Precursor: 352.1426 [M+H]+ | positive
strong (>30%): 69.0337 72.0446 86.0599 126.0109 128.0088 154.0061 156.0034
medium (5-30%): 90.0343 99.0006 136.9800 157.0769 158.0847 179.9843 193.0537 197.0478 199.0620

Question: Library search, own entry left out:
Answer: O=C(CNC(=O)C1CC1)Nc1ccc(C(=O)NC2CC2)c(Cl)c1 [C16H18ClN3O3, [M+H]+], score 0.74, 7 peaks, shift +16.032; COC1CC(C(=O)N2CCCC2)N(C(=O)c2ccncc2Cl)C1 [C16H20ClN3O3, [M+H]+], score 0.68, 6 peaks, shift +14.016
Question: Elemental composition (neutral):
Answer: C17H22ClN3O3
Question: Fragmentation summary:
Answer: 154.0061 C7H5ClNO+, 126.0109 C6H5ClN+, 72.0446 C3H6NO+
Question: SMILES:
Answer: Clc1ccc(NC(=O)CCCNC(=O)C2CC2)cc1C(=O)N(C)C
Question: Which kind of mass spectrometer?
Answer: Bruker timsTOF Pro 2
Question: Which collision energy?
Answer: 60 eV
Question: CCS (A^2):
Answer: 174.8
